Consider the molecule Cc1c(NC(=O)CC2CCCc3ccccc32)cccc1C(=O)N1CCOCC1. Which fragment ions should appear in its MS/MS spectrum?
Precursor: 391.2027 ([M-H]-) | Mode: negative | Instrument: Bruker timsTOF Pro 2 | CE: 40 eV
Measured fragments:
tall: 150.056 219.114 391.203
medium: 106.067 143.050 242.107 259.109 278.155 373.193
short: 175.087 245.094 322.146
Ion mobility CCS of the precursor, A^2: 205.4
